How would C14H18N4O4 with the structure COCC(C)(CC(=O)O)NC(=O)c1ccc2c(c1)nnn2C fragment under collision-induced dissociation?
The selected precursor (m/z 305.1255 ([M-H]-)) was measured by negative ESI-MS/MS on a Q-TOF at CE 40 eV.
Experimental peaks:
| m/z | rel. int. |
|---|---|
| 104.050 | 76 |
| 129.047 | 41 |
| 132.057 | 122 |
| 175.062 | 999 |
